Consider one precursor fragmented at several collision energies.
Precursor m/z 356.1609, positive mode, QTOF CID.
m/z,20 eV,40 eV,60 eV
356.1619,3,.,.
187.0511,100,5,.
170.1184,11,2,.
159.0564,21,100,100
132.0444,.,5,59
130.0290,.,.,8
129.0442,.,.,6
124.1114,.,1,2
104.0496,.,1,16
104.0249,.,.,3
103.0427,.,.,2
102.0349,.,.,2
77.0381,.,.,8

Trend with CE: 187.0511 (C10H7N2O2+) dominant early, 159.0564 (C9H7N2O+) dominant late.
1. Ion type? [M+H]+
2. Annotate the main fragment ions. 187.0511 C10H7N2O2+, 170.1184 C9H16NO2+, 159.0564 C9H7N2O+, 104.0496 C7H6N+
3. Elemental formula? C19H21N3O4
4. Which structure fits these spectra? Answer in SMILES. O=C(O)C1CC2CCCCC2N1C(=O)Cn1ncc2ccccc2c1=O
5. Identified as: 1-[2-(1-oxo-1,2-dihydrophthalazin-2-yl)acetyl]-octahydro-1H-indole-2-carboxylic acid
